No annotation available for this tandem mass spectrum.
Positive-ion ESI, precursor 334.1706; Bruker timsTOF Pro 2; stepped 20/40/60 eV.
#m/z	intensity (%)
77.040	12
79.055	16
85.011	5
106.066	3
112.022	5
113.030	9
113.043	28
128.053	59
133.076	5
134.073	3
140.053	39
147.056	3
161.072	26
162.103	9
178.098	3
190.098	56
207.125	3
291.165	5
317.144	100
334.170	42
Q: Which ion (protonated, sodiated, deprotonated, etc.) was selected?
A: [M+H]+
Q: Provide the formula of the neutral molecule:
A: C16H23N5OS
Q: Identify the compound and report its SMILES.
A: n12ncc(C(N)=O)c1CC(CNCc1ncc(C(C)C)s1)CC2
Q: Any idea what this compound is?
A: 5-[({[5-(propan-2-yl)-1,3-thiazol-2-yl]methyl}amino)methyl]-4H,5H,6H,7H-pyrazolo[1,5-a]pyridine-3-carboxamide
